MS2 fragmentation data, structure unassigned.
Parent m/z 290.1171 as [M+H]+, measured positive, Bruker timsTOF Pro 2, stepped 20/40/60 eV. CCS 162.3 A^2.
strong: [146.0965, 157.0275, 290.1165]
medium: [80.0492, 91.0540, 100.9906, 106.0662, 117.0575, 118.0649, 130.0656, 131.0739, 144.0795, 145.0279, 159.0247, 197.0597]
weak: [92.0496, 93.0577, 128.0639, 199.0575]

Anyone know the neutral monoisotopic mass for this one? 289.1094. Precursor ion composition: C14H17ClN5+. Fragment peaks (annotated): 197.0597 C8H10ClN4+; 157.0275 C5H6ClN4+; 146.0965 C10H12N+; 145.0279 C4H6ClN4+; 144.0795 C10H10N+; 131.0739 C9H9N+; 130.0656 C9H8N+; 118.0649 C8H8N+. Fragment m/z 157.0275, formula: C5H6ClN4+. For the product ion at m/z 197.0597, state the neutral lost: C6H7N. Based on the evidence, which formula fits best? C14H16ClN5. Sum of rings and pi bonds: 9. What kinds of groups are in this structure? aniline nitrogen, pyridine, pyrrolidine, pyrimidine, aryl chloride. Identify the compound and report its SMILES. Nc1ncnc(N2CCC(Cc3ccncc3)C2)c1Cl.
